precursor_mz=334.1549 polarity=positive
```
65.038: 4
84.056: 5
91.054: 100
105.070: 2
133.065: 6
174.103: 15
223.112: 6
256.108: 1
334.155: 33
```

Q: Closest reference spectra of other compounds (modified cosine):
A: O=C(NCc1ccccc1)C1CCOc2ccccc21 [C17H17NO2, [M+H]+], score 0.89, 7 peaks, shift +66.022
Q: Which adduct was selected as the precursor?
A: [M+H]+
Q: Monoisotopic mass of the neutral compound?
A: 333.1477
Q: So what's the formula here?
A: C20H19N3O2
Q: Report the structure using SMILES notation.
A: O=C(Nc1cnn(Cc2ccccc2)c1)C1CCOc2ccccc21
Q: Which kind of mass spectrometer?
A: Orbitrap ID-X
Q: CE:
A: NCE 15/20/30/60 merged
